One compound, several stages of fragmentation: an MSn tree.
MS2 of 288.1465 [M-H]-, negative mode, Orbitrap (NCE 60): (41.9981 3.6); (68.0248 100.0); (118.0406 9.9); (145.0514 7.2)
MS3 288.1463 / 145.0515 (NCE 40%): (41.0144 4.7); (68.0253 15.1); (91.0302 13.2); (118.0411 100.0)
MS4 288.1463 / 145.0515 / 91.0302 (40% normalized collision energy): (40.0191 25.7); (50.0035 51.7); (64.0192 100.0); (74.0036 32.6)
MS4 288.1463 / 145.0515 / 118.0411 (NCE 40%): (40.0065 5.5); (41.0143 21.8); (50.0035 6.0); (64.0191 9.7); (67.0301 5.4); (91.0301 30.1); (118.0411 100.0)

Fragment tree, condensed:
C14H18N5O2-, minus C7H13NO2 gives C7H5N4-, minus C2H2N2 gives C5H3N2-
C14H18N5O2-, minus C7H13NO2 gives C7H5N4-, minus CHN gives C6H4N3-
Question: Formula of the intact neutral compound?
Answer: C14H19N5O2
Question: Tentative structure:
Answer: CC(C)(O)C(C)(C)NC(=O)c1ccc(-n2cncn2)nc1
Question: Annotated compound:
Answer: N-(3-hydroxy-2,3-dimethylbutan-2-yl)-6-(1H-1,2,4-triazol-1-yl)pyridine-3-carboxamide
